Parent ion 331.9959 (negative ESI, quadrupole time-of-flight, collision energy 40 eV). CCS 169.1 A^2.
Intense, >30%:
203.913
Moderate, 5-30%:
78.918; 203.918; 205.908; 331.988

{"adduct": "[M-H]-", "neutral_mass": "333.0034", "formula": "C12H16BrNO3S", "precursor_ion": "C12H15BrNO3S-", "groups": "carboxylic acid; amide; thiophene; aryl bromide", "name": "2-{[(5-bromothiophen-3-yl)formamido]methyl}-2-ethylbutanoic acid", "smiles": "CCC(CC)(CNC(=O)c1csc(Br)c1)C(=O)O"}
